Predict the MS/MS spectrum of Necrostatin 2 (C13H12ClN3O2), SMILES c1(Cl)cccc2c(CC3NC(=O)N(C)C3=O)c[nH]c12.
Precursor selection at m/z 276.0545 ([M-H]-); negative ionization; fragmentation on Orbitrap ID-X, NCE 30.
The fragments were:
41.998 13
44.014 6
113.035 100
276.053 3
